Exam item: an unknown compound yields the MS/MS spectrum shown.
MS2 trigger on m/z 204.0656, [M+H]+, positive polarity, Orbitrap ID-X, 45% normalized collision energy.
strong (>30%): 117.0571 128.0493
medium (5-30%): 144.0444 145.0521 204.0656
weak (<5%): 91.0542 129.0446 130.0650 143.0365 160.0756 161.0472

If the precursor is [M+H]+, then M = 204.0656 - 1.0073 = 203.0583 Da.
Filtering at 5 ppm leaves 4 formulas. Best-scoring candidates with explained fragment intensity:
C11H9NO3 +0.4 ppm, 99%
C9H11F2NS +1.5 ppm, 23%
C6H10ClN5O +4.6 ppm, 2%
Peak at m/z 145.0521: consistent with C9H7NO+ from C11H9NO3, impossible for C9H11F2NS.
C11H9NO3 was retained as the molecular formula: +0.4 ppm, RDBE 8, best fragment agreement.
The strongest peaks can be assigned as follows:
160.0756 C10H10NO+, loss of carbon dioxide (CO2)
145.0521 C9H7NO+, loss of C2H3O2
144.0444 C9H6NO+, loss of C2H4O2
128.0493 C9H6N+, loss of C2H4O3
117.0571 C8H7N+, loss of C3H3O3
Here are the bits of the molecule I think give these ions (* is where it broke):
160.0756 *c1c(OC)cnc2ccccc12
145.0521 *Oc1cnc2ccccc2c1*
144.0444 *Oc1cnc2ccccc2c1*
128.0493 *c1cnc2ccccc2c1*
All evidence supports C11H9NO3 with the connectivity COc1cnc2ccccc2c1C(=O)O.
